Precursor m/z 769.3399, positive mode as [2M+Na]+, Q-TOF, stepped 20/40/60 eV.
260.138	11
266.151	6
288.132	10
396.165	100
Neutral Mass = 373.1750
Formula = C18H23N5O4
Name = 1-(1-{3-[3-(furan-2-yl)-1,2,4-oxadiazol-5-yl]propanoyl}piperidin-3-yl)piperazin-2-one
Smiles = O=C(CCc1nc(-c2ccco2)no1)N1CCCC(N2CCNCC2=O)C1
